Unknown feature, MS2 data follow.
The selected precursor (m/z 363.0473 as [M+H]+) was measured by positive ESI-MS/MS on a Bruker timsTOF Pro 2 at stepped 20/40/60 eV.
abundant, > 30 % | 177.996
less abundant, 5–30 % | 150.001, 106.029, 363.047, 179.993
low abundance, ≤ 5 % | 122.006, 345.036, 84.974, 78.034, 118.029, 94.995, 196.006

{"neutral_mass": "362.0395", "precursor_ion": "C16H15N2O4S2+", "fragments": "177.996 C8H4NO2S+, 150.001 C7H4NOS+, 122.006 C6H4NS+", "formula": "C16H14N2O4S2", "rdbe": "11", "groups": "amide; benzene ring; furan; thiazole", "smiles": "Cc1cc(NC(=O)c2csc(-c3ccoc3)n2)ccc1S(C)(=O)=O"}
